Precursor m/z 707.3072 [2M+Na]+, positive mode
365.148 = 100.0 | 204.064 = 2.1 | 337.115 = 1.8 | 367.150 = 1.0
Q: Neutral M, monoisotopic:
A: 342.1580
Q: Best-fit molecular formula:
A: C19H22N2O4
Q: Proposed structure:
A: c1(N(C)C(=O)c2coc(C3CCCC3)n2)ccccc1C(=O)OCC
Q: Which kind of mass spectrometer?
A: Bruker timsTOF Pro 2
Q: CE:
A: 60 eV
Q: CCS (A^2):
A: 262.1
